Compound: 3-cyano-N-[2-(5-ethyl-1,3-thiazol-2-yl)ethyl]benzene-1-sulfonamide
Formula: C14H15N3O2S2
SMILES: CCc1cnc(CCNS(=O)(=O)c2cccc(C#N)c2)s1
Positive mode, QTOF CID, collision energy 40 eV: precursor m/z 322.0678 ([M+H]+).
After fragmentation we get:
* 87.026 19.3
* 102.034 36.3 [C7H4N+]
* 112.022 21.6 [C5H6NS+]
* 126.038 21.3 [C6H8NS+]
* 127.045 51.7 [C6H9NS+]
* 128.053 36.0 [C6H10NS+]
* 140.053 100.0 [C7H10NS+]
* 165.996 17.8 [C7H4NO2S+]
